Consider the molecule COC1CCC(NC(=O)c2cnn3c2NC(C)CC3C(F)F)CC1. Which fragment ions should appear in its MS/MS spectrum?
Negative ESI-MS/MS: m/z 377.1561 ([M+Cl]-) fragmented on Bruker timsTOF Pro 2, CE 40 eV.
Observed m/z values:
**strong, over 30%** 263.152 [C13H19N4O2-] 319.158
**medium, 5 to 30%** 78.960 79.983 136.055 138.093 146.072 [C8H8N3-] 279.138 299.153 339.166 341.178 [C16H23F2N4O2-]
Ion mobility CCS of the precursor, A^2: 189.6
